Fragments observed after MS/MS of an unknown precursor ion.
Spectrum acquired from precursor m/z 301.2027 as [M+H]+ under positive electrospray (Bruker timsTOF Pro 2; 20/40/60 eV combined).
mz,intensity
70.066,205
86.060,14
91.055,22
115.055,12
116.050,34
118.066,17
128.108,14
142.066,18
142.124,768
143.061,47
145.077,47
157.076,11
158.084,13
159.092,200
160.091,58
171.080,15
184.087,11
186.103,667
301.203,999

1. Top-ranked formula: C17H24N4O
2. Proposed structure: Cc1cccc2c(NCCN3CCOCC3(C)C)ncnc12
